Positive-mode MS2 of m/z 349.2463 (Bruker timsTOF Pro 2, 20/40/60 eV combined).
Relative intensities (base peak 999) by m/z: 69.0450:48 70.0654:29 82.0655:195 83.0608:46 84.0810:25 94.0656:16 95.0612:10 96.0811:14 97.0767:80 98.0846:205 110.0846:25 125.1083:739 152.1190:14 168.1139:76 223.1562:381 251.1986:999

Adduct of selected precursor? [M+H]+. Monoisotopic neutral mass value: 348.2386. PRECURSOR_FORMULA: C16H29N8O+. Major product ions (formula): 251.1986 C12H23N6+, 223.1562 C11H19N4O+, 125.1083 C7H13N2+, 98.0846 C5H10N2+, 82.0655 C5H8N+. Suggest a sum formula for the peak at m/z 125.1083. C7H13N2+. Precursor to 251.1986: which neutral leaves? C4H6N2O. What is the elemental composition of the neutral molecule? C16H28N8O. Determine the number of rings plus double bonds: 7. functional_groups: tertiary amine; piperazine. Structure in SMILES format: CCCCn1nnnc1CN1CCN(C(C)c2nc(CC)no2)CC1. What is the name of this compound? 1-[(1-butyl-1H-1,2,3,4-tetrazol-5-yl)methyl]-4-[1-(3-ethyl-1,2,4-oxadiazol-5-yl)ethyl]piperazine.
